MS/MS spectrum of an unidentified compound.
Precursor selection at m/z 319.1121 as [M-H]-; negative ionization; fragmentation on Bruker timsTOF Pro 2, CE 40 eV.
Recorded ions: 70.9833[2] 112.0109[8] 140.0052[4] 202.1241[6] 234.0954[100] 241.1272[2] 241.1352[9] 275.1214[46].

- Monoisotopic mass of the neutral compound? 320.1195
- Can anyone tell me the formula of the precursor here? C16H19N2O3S-
- Assign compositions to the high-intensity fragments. 275.1214 C15H19N2OS-, 140.0052 C5H4N2OS-, 112.0109 C4H4N2S-
- What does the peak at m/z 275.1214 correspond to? C15H19N2OS-
- So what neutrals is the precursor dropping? CO2 (carbon dioxide) to 275.1214
- From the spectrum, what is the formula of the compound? C16H20N2O3S
- In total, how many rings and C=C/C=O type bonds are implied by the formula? 8
- Which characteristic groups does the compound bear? carboxylic acid; amide; thiazole
- Best-matching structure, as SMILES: O=C(O)c1csc(CNC(=O)C23CC4CC(CC(C4)C2)C3)n1
